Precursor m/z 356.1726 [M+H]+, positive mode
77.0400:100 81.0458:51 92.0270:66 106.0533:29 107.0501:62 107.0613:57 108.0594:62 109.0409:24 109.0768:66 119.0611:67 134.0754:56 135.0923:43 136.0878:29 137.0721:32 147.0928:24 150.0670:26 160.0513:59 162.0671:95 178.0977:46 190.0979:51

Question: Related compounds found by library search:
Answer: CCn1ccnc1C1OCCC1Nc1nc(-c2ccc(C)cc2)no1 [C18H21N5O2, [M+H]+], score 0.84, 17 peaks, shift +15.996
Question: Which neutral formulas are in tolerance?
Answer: C18H21N5O3 (+2.5 ppm), C12H26ClN5O5 (+8.7 ppm), C23H21N3O (-8.8 ppm); 45 CHNOPSFCl formulas within 10 ppm
Question: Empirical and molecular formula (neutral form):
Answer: C18H21N5O3
Question: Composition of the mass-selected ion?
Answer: C18H22N5O3+
Question: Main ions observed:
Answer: 162.0671 C8H8N3O+, 160.0513 C8H6N3O+, 119.0611 C7H7N2+, 109.0768 C6H9N2+, 108.0594 C7H8O+, 107.0501 C7H7O+, 92.0270 C4H2N3+, 77.0400 C6H5+
Question: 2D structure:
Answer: CCn1ccnc1C1OCCC1Nc1nc(-c2cccc(OC)c2)no1
Question: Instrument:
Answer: Bruker timsTOF Pro 2
Question: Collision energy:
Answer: 60 eV
Question: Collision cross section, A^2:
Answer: 185.1
